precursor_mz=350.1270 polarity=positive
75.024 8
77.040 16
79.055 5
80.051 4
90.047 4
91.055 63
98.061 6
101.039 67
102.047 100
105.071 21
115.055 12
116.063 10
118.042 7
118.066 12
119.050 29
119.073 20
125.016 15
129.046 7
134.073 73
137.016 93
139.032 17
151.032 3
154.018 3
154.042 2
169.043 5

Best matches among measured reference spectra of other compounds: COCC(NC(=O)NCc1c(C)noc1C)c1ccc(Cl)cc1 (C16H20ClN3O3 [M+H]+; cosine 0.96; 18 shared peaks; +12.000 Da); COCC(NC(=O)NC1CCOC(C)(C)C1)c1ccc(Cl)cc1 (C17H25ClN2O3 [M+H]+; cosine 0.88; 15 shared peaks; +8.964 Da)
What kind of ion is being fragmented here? [M+H]+
exact_mass_neutral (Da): 349.1193
Empirical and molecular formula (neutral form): C17H20ClN3O3
Give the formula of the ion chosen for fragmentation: C17H21ClN3O3+
Output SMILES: COCC(NC(=O)Nc1c(C)noc1C1CC1)c1ccc(Cl)cc1
Instrument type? Bruker timsTOF Pro 2
Energy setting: 60 eV
CCS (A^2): 181.4
